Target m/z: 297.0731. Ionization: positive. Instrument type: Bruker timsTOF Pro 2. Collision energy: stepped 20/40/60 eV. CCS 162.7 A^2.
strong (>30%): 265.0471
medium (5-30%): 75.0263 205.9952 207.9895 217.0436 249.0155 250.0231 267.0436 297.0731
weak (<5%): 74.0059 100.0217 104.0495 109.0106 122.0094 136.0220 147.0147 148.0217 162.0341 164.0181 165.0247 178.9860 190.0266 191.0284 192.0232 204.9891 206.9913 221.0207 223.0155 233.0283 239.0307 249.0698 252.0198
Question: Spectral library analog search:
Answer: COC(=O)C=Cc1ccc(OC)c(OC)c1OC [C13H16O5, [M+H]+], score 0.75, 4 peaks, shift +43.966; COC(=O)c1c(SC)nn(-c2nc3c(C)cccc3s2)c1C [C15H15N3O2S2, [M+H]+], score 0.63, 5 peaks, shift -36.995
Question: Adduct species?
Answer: [M+H]+
Question: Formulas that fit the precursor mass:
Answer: C13H16N2O2S2 (+1.7 ppm), C10H14F6OS (-3.8 ppm), C8H14FN4O5P (-9.3 ppm); 60 CHNOPSFCl formulas within 10 ppm
Question: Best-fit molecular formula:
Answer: C13H16N2O2S2
Question: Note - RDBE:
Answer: 7
Question: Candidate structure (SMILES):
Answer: COCCn1c(SC)nc2sc3c(c2c1=O)CCC3
